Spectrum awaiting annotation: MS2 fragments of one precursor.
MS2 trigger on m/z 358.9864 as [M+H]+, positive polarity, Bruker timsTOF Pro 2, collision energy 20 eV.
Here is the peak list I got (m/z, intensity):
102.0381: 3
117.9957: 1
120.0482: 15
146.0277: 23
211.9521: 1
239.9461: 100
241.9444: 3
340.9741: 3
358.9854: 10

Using [M+H]+, the arithmetic 358.9864 - 1.0073 gives 357.9791 Da for M.
The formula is C13H12BrFN2O2S (+1.2 ppm, RDBE 8).
Going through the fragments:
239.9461 C9H4BrFNO+, loss of C4H9NOS
146.0277 C5H8NO2S+, loss of C8H5BrFN
120.0482 C4H10NOS+, loss of C9H3BrFNO
102.0381 C4H8NS+, loss of C9H5BrFNO2
These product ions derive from O=C(c1cc2c(F)cc(Br)cc2[nH]1)N1CCS(=O)CC1, molecular formula C13H12BrFN2O2S.
